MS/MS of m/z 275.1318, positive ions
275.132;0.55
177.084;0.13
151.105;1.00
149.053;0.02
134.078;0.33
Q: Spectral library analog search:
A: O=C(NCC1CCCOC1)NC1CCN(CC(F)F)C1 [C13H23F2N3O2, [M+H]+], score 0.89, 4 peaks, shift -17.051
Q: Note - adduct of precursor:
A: [M+H]+
Q: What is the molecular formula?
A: C11H16F2N4O2
Q: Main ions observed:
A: 177.084 C7H11F2N2O+; 151.105 C6H13F2N2+; 134.078 C6H10F2N+
Q: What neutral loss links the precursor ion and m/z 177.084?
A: C4H6N2O
Q: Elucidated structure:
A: Cc1nocc1NC(=O)NC1CCN(CC(F)F)C1
Q: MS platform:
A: Bruker timsTOF Pro 2
Q: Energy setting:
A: 20 eV
Q: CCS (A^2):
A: 161.5
